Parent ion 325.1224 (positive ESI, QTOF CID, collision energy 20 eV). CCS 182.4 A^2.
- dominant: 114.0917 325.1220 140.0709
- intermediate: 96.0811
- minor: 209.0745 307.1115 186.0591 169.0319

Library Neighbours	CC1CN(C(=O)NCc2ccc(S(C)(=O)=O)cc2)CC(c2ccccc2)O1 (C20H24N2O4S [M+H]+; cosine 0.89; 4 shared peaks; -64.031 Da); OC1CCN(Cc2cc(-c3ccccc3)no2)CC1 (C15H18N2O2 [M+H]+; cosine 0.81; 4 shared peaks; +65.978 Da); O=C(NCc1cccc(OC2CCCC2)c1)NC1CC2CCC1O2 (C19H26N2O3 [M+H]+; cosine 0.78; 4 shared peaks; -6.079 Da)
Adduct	[M+H]+
Candidate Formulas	C15H17F5O2 (+0.8 ppm), C15H26ClFS2 (+0.8 ppm), C15H20N2O4S (+2.3 ppm), C12H18F6O3 (-2.7 ppm), C12H24N2O4S2 (-8.1 ppm); 60 CHNOPSFCl formulas within 10 ppm
Formula	C15H20N2O4S
Smiles	CS(=O)(=O)c1ccc(CNC(=O)N2CC3CCC(C2)O3)cc1
